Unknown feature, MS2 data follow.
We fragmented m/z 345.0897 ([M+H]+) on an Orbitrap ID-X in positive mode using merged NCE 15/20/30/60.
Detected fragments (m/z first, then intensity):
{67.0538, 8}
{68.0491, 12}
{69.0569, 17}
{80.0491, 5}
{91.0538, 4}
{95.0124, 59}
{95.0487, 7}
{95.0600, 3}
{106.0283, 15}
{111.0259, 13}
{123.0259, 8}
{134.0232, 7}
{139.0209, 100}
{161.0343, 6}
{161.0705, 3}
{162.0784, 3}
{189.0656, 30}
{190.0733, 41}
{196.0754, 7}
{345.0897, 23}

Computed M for [M+H]+: 345.0897 - 1.0073 = 344.0824
The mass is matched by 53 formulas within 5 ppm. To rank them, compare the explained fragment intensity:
C12H17ClN6O2S +0.6 ppm, 100%
C11H17N6O3PS +1.1 ppm, 100%
C17H16N2O4S -1.9 ppm, 100%
C10H13FN8O3S +2.6 ppm, 100%
Result: C17H16N2O4S (-1.9 ppm, RDBE 11). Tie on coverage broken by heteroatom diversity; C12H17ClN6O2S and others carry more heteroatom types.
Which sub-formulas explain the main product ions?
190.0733 C10H10N2O2+, loss of C7H7O2S
189.0656 C10H9N2O2+, loss of C7H8O2S
161.0343 C8H5N2O2+, loss of C9H12O2S
139.0209 C7H7OS+, loss of C10H10N2O3
134.0232 C7H4NO2+, loss of C10H13NO2S
111.0259 C6H7S+, loss of C11H10N2O4
106.0283 C6H4NO+, loss of C11H13NO3S
Assign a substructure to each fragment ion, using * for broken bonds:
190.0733 *c1nc(-c2ccco2)oc1NC1CC1
189.0656 *c1nc(-c2ccco2)oc1NC1CC1
134.0232 *c1nc(-c2ccco2)oc1*
ID: Cc1ccc(S(=O)(=O)c2nc(-c3ccco3)oc2NC2CC2)cc1  FORMULA: C17H16N2O4S
